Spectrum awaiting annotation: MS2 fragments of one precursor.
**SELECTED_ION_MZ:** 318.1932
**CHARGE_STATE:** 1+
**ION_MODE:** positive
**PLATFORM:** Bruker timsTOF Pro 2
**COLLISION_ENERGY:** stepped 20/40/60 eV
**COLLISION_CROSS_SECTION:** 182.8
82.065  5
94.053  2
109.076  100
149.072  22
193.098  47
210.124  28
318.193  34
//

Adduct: [M+H]+
Neutral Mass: 317.1852
Precursor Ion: C16H24N5O2+
Fragments: 210.124 C10H16N3O2+, 193.098 C10H13N2O2+, 149.072 C8H9N2O+, 109.076 C6H9N2+
Formula: C16H23N5O2
Rdbe: 8
Groups: amide; imidazole; pyrazole
Smiles: CCc1nc(CNC(=O)c2nn(C)c3c2CC(C)OC3C)c[nH]1
